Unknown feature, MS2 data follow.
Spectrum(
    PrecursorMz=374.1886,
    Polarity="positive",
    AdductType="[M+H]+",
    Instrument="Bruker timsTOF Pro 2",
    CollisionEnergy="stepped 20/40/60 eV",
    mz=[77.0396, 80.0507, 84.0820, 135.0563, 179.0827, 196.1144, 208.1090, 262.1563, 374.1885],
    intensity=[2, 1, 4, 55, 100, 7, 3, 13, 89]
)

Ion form [M+H]+; neutral M computed as 374.1886 - 1.0073 = 373.1813.
Mass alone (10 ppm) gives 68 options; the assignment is C20H24FN3O3, error +3.1 ppm, RDBE 10.
Sub-formulas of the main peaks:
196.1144 C11H15FNO+, loss of C9H10N2O2
84.0820 C5H10N+, loss of C15H15FN2O3; tetrahydropyridinium (piperidine type)
Fragment-to-structure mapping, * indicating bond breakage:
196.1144 *N1CCC(Oc2cccc(F)c2)CC1
84.0820 *C1CCN(*)CC1
The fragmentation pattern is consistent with CC1Cc2c(C(=O)N3CCC(Oc4cccc(F)c4)CC3)n[nH]c2C(C)O1, formula C20H24FN3O3.
